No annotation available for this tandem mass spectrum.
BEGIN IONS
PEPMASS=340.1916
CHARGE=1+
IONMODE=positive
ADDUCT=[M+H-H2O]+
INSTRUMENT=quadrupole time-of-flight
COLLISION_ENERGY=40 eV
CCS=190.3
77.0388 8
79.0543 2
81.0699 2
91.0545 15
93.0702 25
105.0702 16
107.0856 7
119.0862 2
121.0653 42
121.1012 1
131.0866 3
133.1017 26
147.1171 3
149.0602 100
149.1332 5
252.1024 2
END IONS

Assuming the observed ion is [M+H-H2O]+, M is 340.1916 + 17.0033 = 357.1949 Da.
Filtering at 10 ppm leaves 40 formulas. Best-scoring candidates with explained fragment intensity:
C14H27N7O2S +0.5 ppm, 100%
C21H27NO4 +2.5 ppm, 100%
C16H28ClN5O2 +4.9 ppm, 100%
C15H28N5O3P +5.4 ppm, 100%
C14H24FN7O3 +6.8 ppm, 100%
Fragment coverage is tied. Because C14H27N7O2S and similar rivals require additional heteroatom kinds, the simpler C21H27NO4 is chosen (+2.5 ppm; RDBE 9).
Fragment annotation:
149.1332 C11H17+, loss of C10H9NO3
149.0602 C9H9O2+, loss of C12H17NO
133.1017 C10H13+, loss of C11H13NO3
121.0653 C8H9O+, loss of C13H17NO2
107.0856 C8H11+, loss of C13H15NO3
105.0702 C8H9+, loss of C13H17NO3
93.0702 C7H9+, loss of C14H17NO3
91.0545 C7H7+, loss of C14H19NO3; benzyl/tropylium
77.0388 C6H5+, loss of C15H21NO3; phenyl
These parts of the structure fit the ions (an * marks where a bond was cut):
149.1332 *CC12CC3CC(CC(*)(C3)C1)C2
149.0602 *Cc1ccc(C(=O)OC)cc1
133.1017 *C12CC3CC(C1)CC(*)(C3)C2
121.0653 *Cc1ccc(C(*)=O)cc1
Output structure COC(=O)c1ccc(CNC(=O)CC23CC4CC(CC(O)(C4)C2)C3)cc1, formula C21H27NO4.
